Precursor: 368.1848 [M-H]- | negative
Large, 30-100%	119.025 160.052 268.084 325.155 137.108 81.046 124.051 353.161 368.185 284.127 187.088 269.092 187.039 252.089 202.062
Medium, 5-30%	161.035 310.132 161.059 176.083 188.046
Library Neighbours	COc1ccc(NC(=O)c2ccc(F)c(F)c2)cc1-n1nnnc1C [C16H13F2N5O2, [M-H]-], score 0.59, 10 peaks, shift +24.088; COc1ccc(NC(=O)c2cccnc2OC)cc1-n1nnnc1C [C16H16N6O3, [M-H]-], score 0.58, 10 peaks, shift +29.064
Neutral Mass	369.1913
Formula	C18H23N7O2
Neutral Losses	CH3 (a methyl radical) to 353.161
Smiles	COc1ccc(NC(=O)c2cnn(C(C)(C)C)c2C)cc1-n1nnnc1C
Instrument	Orbitrap ID-X
Collision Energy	NCE 30%
